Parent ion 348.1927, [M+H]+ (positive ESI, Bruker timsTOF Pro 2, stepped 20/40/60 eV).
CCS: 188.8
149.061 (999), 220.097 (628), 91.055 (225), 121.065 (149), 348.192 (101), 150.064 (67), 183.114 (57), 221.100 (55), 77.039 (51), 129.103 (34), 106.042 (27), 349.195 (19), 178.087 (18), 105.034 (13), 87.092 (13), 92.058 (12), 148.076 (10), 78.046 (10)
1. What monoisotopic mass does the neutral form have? 347.1845
2. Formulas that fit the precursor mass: C9H27FN7O4P (+2.3 ppm), C17H30ClNO4 (-2.6 ppm), C18H25N3O4 (+2.6 ppm), C23H25NO2 (-8.9 ppm), C14H27FN5O2P (-9.3 ppm); 35 CHNOPSFCl formulas within 10 ppm
3. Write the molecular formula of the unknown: C18H25N3O4
4. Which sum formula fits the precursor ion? C18H26N3O4+
5. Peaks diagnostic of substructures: 77.039 = phenyl
6. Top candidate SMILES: COc1cc(C(=O)NCCC(=O)N2CCN(C(C)=O)CC2)ccc1C
